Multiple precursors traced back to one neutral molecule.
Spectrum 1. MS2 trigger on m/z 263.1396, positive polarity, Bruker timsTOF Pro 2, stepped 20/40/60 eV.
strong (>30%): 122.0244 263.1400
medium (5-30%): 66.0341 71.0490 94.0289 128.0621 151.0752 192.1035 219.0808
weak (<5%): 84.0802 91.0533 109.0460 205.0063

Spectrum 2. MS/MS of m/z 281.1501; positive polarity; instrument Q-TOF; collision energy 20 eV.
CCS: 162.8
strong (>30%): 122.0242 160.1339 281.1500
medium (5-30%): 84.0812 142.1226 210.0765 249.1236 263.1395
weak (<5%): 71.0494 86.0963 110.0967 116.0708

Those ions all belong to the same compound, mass 280.1429 from 263.1396 as [M+H-H2O]+; 280.1428 from 281.1501 as [M+H]+.
Chemical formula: C14H20N2O4. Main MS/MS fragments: from the [M+H-H2O]+ precursor, 192.1035 C11H14NO2+; 122.0244 C6H4NO2+; 94.0289 C5H4NO+; 71.0490 C4H7O+; 66.0341 C4H4N+. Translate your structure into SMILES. COCC1CN(C(=O)c2ccc(O)nc2)CC(C)(C)O1.
